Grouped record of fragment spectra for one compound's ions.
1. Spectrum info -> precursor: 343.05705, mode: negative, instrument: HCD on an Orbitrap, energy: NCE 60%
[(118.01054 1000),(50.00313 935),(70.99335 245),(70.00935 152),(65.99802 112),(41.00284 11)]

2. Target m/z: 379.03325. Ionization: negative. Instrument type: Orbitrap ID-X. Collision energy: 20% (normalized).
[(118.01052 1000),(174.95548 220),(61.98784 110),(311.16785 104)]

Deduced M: 344.0643 from 343.05705 as [M-H]-; 344.0638 from 379.03325 as [M+Cl]-.
{"formula": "C14H14F2N2O4S", "fragments": "from the [M-H]- precursor, 118.01054 C4H2F2NO-, 70.00935 C3HFN-, 65.99802 C3NO-, 50.00313 C3N-", "smiles": "O=S(=O)(NCc1cc(C(F)F)on1)c1ccc2c(c1)CCCO2"}
